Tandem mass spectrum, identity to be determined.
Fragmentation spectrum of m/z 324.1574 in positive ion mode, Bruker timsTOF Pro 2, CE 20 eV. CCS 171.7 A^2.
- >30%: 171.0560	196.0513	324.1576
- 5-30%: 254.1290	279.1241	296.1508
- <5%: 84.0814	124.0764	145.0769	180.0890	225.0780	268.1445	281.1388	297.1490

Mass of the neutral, [M+H]+ basis: 324.1574 - 1.0073 = 323.1501 Da
Of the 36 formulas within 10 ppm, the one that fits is C16H17N7O (+2.1 ppm, RDBE 12).
Fragment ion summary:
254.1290 C15H16N3O+, loss of CH2N4
196.0513 C11H6N3O+, loss of C5H12N4
171.0560 C10H7N2O+, loss of C6H11N5
Interpreted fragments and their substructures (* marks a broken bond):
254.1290 *C1CCCN(C(=O)c2ccnn2-c2ccccc2)C1
171.0560 *C(=O)c1ccnn1-c1ccccc1
Formula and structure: C16H17N7O; O=C(c1ccnn1-c1ccccc1)N1CCCC(c2nnn[nH]2)C1
Similar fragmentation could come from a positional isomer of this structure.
